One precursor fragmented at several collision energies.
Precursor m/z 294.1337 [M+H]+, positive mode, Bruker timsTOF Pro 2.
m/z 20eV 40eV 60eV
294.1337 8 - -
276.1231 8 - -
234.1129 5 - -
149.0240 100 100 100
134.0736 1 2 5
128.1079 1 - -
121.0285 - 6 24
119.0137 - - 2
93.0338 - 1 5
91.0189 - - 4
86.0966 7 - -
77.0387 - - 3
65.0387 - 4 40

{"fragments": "149.0240 C8H5O3+; 121.0285 C7H5O2+; 65.0387 C5H5+", "formula": "C15H19NO5", "smiles": "CC(C)CN(CCC(=O)O)C(=O)c1cccc2c1OCO2"}
